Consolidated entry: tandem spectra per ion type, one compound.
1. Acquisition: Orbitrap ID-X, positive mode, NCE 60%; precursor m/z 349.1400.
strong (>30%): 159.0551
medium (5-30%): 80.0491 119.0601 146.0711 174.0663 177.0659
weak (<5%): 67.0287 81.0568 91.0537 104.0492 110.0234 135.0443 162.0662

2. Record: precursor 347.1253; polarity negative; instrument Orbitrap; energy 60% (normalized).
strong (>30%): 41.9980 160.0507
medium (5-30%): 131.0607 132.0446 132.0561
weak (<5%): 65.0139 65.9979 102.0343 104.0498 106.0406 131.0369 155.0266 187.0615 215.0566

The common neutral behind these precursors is 348.1327 from 349.1400 as [M+H]+, 348.1326 from 347.1253 as [M-H]-.
FORMULA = C18H16N6O2
FRAGMENTS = from the [M-H]- precursor, 187.0615 C9H7N4O-; 160.0507 C8H6N3O-; 132.0561 C7H6N3-; 131.0607 C8H7N2-; 41.9980 CNO-
SMILES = Cn1nc(C(=O)N2CCc3nc4cc[nH]n4c(=O)c3C2)c2ccccc21
